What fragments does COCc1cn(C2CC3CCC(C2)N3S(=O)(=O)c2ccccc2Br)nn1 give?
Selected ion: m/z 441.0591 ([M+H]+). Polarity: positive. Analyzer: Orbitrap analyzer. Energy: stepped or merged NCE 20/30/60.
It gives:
ABUNDANT, >30%: 182.9552; 327.9999 [C13H15BrNO2S+]; 381.0263. LESS ABUNDANT, 5-30%: 67.0540 [C5H7+]; 70.0649 [C4H8N+]; 80.0493 [C5H6N+]; 91.0540 [C7H7+]; 93.0696 [C7H9+]; 94.0412; 108.0806 [C7H10N+]; 137.1070; 150.1149; 172.9597; 218.9112 [C6H4BrO2S+]; 247.9375 [C7H7BrNO2S+]; 353.0311; 441.0584 [C17H22BrN4O3S+]. LOW ABUNDANCE, <5%: 95.0490; 109.0759; 178.1098 [C10H14N2O+].
